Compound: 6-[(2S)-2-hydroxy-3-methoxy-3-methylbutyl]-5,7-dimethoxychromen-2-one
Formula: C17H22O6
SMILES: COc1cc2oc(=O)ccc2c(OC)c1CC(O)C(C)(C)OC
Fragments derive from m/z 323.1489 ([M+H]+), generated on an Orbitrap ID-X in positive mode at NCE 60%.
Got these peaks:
73.064|10
161.059|12
175.039|25
177.054|18
191.070|30
205.049|100
206.057|12
207.065|19
219.065|45
220.073|13
229.050|10
235.060|62
